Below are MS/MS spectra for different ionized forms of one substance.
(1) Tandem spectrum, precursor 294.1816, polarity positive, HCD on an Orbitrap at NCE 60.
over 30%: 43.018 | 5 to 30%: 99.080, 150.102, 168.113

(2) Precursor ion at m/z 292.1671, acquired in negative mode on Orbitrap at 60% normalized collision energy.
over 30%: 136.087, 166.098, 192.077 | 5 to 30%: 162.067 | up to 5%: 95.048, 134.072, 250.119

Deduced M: 293.1743 from 294.1816 as [M+H]+; 293.1744 from 292.1671 as [M-H]-.
1. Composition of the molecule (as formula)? C15H23N3O3
2. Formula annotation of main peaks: from the [M+H]+ precursor, 168.113 C8H14N3O+; 150.102 C8H12N3+; 99.080 C6H11O+; 43.018 C2H3O+
3. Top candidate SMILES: CC1CC(C)C(C(=O)Nc2cc(C3CCCOC3)[nH]n2)O1
